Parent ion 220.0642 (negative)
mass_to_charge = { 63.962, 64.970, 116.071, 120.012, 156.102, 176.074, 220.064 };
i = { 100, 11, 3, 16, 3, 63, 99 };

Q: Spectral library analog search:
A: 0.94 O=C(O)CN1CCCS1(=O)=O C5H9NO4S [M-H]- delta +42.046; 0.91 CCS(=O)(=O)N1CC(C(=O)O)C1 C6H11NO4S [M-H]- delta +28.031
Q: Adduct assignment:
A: [M-H]-
Q: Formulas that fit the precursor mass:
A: C11H12ClN3 (-2.3 ppm), C9H16FNS2 (+3.0 ppm), C8H15NO4S (-3.2 ppm); 5 CHNOPSFCl formulas within 5 ppm
Q: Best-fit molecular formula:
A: C8H15NO4S
Q: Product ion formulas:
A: 176.074 C7H14NO2S-, 120.012 C3H6NO2S-, 63.962 O2S-
Q: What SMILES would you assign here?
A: CC(C)C(C(=O)O)N1CCCS1(=O)=O
Q: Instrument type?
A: Orbitrap ID-X
Q: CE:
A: NCE 20%
